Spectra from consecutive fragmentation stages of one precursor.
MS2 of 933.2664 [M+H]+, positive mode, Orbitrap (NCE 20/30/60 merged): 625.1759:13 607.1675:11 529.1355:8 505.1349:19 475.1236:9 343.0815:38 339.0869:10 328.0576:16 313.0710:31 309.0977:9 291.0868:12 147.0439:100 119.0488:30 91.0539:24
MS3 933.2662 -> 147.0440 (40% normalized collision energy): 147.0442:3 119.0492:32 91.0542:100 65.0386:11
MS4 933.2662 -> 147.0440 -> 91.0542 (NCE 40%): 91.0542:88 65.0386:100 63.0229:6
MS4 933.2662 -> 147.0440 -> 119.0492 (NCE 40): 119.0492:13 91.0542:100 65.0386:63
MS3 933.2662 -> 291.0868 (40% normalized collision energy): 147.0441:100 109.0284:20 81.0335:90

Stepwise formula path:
C43H49O23+ -(C34H42O21)-> C9H7O2+ -(C2O2)-> C7H7+
C43H49O23+ -(C34H42O21)-> C9H7O2+ -(CO)-> C8H7O+
Question: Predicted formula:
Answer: C43H48O23
Question: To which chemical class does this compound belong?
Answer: Flavonoids / Flavonoid glycosides
Question: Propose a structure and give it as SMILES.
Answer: COc1cc(-c2cc(=O)c3c(O)c(C4OC(CO)C(O)C(OC5OC(CO)C(O)C(O)C5OC5OC(CO)C(O)C(O)C5O)C4OC(=O)C=Cc4ccc(O)cc4)c(O)cc3o2)ccc1O
